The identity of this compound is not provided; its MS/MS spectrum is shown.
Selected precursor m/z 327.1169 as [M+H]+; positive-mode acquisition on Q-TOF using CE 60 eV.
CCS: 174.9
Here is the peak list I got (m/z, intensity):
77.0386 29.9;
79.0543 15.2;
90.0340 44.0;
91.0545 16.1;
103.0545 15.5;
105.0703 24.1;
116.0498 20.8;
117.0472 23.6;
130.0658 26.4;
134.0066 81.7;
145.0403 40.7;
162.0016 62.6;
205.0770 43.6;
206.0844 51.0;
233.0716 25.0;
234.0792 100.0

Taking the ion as [M+H]+, the neutral mass is 327.1169 - 1.0073 = 326.1096 Da.
Mass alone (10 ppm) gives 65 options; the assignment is C18H18N2O2S, error +2.2 ppm, RDBE 11.
How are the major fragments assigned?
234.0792 C15H10N2O+, loss of C3H9OS
233.0716 C15H9N2O+, loss of C3H10OS
206.0844 C14H10N2+, loss of C4H9O2S
205.0770 C14H9N2+, loss of C4H10O2S
162.0016 C8H4NOS+, loss of C10H15NO
145.0403 C8H5N2O+, loss of C10H14OS
105.0703 C8H9+, loss of C10H10N2O2S
91.0545 C7H7+, loss of C11H12N2O2S
77.0386 C6H5+, loss of C12H14N2O2S; phenyl
Possible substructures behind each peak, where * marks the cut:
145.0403 *c1nc2ccccc2c(=O)n1*
105.0703 *c1cccc(C)c1C
Spectrum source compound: Cc1cccc(-n2c(SCCO)nc3ccccc3c2=O)c1C, C18H18N2O2S.
